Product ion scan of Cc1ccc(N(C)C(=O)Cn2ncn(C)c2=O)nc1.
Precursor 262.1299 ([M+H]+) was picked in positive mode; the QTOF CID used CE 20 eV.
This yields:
112.0513/29% "C4H6N3O+", 123.0927/16% "C7H11N2+", 135.0925/5% "C8H11N2+", 140.0462/3% "C5H6N3O2+", 163.0874/100% "C9H11N2O+", 204.0775/9%, 262.1305/7% "C12H16N5O2+"
